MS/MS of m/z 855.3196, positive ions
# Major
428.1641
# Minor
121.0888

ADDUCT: [2M+H]+
FORMULA: C22H25N3O4S
PRECURSOR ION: C44H51N6O8S2+
FRAGMENTS: 428.1641 C22H26N3O4S+
SMILES: Cc1ccc(NS(=O)(=O)c2ccc(C(=O)N3C4CCC3CC(=O)NC4)cc2)cc1C
INSTRUMENT: Bruker timsTOF Pro 2
COLLISION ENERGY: 20 eV
CCS: 275.9
